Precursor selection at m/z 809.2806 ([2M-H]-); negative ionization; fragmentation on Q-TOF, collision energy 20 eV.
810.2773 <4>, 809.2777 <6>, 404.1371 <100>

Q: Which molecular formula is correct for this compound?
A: C21H19N5O4
